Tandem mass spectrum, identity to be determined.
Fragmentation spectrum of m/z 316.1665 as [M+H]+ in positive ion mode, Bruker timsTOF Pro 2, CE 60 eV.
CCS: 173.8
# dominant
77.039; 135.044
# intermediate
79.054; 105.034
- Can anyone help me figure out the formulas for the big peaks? 135.044 C8H7O2+, 105.034 C7H5O+, 79.054 C6H7+, 77.039 C6H5+
- Interpret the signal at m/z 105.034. C7H5O+
- What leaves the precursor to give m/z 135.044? C9H15N3O
- Suggest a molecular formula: C17H21N3O3
- Anyone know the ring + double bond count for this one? 9
- Can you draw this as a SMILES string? C(=O)(Cn1nc(C)cc1C)N(CC)Cc1ccc2c(c1)OCO2
